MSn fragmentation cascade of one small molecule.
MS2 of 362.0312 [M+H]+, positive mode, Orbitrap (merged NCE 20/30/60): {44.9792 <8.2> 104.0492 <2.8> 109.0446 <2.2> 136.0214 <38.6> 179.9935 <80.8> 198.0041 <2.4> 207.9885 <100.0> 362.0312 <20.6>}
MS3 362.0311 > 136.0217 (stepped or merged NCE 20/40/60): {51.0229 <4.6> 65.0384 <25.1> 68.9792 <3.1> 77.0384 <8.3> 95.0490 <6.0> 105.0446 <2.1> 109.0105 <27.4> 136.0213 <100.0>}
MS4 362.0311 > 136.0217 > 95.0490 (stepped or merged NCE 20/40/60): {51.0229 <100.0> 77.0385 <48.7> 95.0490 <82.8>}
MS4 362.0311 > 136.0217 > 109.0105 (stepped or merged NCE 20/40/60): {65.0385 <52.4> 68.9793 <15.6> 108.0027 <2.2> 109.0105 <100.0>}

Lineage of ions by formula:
C17H13FNO3S2+ -(C10H7FO3S)-> C7H6NS+ -(CHN)-> C6H5S+
Question: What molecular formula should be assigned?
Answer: C17H12FNO3S2
Question: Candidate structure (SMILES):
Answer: O=C(CSc1nc2ccccc2s1)OCC(=O)c1ccc(F)cc1
